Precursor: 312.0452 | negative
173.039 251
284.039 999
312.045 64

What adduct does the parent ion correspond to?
[M-H]-
Exact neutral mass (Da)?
313.0531
Deduce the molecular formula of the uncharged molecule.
C15H9ClFN5
Which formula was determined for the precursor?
C15H8ClFN5-
SMILES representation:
Fc1ccc2[nH]cc(-c3nnnn3-c3ccc(Cl)cc3)c2c1
Which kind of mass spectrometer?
Orbitrap ID-X
Collision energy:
NCE 20%
